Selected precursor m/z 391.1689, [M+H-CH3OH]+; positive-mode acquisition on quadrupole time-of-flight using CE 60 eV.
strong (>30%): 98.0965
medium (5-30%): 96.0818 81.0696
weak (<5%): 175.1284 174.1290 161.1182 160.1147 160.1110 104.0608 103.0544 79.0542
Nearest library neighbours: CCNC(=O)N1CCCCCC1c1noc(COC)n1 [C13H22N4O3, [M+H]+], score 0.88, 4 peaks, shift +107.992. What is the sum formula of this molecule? C21H30N2O5S. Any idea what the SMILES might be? COC(=O)C1(NC(=O)CCc2ccc(S(=O)(=O)N3CCCC3)cc2)CCCCC1.
